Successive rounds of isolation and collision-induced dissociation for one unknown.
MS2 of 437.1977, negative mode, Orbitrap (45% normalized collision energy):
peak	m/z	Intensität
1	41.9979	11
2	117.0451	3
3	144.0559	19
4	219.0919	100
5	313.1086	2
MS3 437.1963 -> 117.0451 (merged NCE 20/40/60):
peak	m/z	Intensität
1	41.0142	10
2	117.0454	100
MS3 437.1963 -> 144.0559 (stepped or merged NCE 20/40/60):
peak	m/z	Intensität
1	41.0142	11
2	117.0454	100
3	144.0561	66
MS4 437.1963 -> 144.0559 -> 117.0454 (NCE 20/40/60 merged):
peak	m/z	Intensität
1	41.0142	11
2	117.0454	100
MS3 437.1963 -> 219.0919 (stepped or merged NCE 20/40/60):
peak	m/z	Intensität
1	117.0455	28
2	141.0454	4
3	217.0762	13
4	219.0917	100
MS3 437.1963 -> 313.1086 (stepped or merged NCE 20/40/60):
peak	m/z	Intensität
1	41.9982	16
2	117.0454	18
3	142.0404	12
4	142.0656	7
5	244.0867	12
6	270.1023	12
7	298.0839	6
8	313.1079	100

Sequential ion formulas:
C27H25N4O2- -(C20H20N2O2)-> C7H5N2-
C27H25N4O2- -(C19H19NO2)-> C8H6N3- -(CHN)-> C7H5N2-
C27H25N4O2- -(C12H14N2O2)-> C15H11N2-
C27H25N4O2- -(C8H12O)-> C19H13N4O-
Note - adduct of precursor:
[M-H]-
Formula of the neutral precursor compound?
C27H26N4O2
Propose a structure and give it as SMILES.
c12ccccc1c(C(=O)NC(Cc1ccccc1)c1nc3ccccc3[nH]1)cn2CCOC
